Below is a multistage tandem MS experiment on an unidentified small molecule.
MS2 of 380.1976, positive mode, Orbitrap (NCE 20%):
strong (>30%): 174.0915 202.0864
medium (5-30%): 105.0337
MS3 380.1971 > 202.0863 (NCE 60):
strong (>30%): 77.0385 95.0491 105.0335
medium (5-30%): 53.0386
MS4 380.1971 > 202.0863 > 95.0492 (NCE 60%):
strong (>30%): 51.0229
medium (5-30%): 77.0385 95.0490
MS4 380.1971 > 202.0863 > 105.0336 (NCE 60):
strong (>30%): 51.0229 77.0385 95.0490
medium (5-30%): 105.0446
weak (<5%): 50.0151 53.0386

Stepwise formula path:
C22H26N3O3+ -(C10H14N2O)-> C12H12NO2+ -(C5H7NO)-> C7H5O+
ADDUCT: [M+H]+
FORMULA: C22H25N3O3
SMILES: O=C(Nc1ccc(CC(=O)N(C)C)cc1)C1CCCN1C(=O)c1ccccc1
